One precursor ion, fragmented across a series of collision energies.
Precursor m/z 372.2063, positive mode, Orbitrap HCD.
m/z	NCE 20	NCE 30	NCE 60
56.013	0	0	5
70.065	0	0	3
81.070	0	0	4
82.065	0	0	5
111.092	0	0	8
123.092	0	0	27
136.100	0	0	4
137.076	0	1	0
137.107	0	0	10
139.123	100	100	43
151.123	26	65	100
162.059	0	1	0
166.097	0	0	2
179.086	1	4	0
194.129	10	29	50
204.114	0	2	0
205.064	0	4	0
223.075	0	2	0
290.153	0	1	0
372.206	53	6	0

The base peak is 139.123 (C8H15N2+) when the collision energy is low and 151.123 (C9H15N2+) when it is high.
{"adduct": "[M+H]+", "fragments": "194.129 C10H16N3O+, 151.123 C9H15N2+, 139.123 C8H15N2+, 123.092 C7H11N2+", "formula": "C16H29N5O3S", "smiles": "CCc1nn(C)c(CC)c1CNC(=O)N1CCC(CS(N)(=O)=O)CC1"}
